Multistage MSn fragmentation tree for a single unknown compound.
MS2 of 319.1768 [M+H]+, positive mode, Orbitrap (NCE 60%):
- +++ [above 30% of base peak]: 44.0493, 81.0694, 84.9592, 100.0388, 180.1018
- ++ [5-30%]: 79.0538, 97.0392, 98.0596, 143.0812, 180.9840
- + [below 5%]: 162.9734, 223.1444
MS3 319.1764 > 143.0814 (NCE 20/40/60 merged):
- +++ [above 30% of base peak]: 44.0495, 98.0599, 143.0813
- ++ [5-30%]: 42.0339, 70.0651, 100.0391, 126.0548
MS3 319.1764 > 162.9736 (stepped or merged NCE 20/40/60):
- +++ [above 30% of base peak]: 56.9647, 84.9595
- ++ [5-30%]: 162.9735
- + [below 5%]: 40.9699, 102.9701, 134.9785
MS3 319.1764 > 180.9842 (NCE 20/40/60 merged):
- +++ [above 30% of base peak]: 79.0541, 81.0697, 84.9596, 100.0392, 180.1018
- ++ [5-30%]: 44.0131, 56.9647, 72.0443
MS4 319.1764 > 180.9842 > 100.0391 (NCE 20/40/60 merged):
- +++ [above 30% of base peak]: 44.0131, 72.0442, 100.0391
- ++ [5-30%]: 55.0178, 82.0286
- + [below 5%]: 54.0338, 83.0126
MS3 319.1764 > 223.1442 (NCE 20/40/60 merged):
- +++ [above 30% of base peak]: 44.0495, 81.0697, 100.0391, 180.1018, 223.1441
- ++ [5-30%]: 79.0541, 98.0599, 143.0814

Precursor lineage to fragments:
C16H23N4O3+ -(C10H12N2O)-> C6H11N2O2+
C16H23N4O3+ -(C4H4N2O)-> C12H19N2O2+
1. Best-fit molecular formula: C16H22N4O3
2. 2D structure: C1(NC(=O)C2CC(=O)N(C)C2)CCC(Oc2ncccn2)CC1
